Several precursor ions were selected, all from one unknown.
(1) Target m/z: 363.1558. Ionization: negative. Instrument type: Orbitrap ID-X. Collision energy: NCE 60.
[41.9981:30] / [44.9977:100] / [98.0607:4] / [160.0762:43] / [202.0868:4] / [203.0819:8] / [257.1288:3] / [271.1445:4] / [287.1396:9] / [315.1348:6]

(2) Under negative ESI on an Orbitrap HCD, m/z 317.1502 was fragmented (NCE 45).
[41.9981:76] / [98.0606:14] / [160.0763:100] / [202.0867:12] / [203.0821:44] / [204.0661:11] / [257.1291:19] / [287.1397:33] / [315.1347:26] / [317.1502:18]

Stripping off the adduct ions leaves 318.1576 from 363.1558 as [M+HCOO]-; 318.1575 from 317.1502 as [M-H]-.
State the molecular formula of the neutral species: C17H22N2O4. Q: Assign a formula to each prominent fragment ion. from the [M-H]- precursor, 287.1397 C16H19N2O3-; 257.1291 C15H17N2O2-; 203.0821 C11H11N2O2-; 160.0763 C10H10NO-; 41.9981 CNO-. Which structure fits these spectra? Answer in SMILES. O=C(NC1(CO)CCOCC1)c1cccc(N2CCCC2=O)c1.
